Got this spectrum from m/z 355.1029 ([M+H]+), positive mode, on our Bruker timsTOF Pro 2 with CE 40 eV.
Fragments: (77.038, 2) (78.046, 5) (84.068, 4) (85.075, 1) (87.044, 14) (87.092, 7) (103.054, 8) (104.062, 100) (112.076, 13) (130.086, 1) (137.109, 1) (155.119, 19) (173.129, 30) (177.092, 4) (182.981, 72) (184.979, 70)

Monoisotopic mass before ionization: 354.0943. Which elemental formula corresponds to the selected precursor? C16H24BrN2O2+. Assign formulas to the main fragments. 182.981 C8H8Br+; 173.129 C8H17N2O2+; 104.062 C8H8+. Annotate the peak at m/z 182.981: C8H8Br+. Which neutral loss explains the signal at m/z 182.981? C8H16N2O2. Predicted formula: C16H23BrN2O2. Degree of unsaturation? 6. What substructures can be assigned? carboxylic acid; tertiary amine; benzene ring; piperazine; aryl bromide. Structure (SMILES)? C(CCN1CCN(C(C)c2ccc(Br)cc2)CC1)C(=O)O.
